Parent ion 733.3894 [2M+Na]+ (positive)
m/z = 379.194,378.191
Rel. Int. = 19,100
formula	C19H25N5O2
rdbe	10
instrument	Bruker timsTOF Pro 2
collision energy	20/40/60 eV combined
ccs	259.6
